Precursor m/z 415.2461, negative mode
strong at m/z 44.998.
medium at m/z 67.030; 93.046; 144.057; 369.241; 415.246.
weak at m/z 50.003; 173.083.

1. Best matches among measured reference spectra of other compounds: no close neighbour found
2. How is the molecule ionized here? [M+HCOO]-
3. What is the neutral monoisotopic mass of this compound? 370.2481
4. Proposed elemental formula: C20H30N6O
5. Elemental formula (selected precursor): C21H31N6O3-
6. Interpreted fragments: 369.241 C20H29N6O-, 144.057 C8H6N3-, 67.030 C3H3N2-
7. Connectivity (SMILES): CN(C)C(CNC(=O)NCc1ccc(-n2ccnc2)nc1)C1CCCCC1
8. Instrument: Orbitrap ID-X, MSn scans merged into one pseudo-MS2
9. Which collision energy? merged NCE 15/20/40/60
